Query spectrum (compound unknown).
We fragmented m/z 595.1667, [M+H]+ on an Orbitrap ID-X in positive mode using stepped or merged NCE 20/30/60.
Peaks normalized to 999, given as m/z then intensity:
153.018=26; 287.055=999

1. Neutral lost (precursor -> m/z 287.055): C12H20O9
2. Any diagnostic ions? 153.018 = flavonoid A-ring RDA ion (1,3A+)
3. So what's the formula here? C27H30O15
4. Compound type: Flavonoid glycosides
5. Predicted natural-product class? Shikimates and Phenylpropanoids / Flavonoids / Flavones
6. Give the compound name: Lonicerin
7. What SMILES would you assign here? CC1OC(OC2C(Oc3cc(O)c4c(=O)cc(-c5ccc(O)c(O)c5)oc4c3)OC(CO)C(O)C2O)C(O)C(O)C1O
